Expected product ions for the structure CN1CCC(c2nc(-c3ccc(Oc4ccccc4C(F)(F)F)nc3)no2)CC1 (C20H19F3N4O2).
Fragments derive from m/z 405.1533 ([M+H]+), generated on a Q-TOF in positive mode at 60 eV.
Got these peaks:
mz=70.065 int=28 "C4H8N+", mz=82.065 int=9 "C5H8N+", mz=93.058 int=44, mz=96.081 int=13 "C6H10N+", mz=98.060 int=18, mz=98.097 int=100 "C6H12N+", mz=106.066 int=11, mz=107.073 int=11, mz=108.081 int=65, mz=126.092 int=53, mz=245.052 int=6, mz=260.064 int=11
CCS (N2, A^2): 199.8
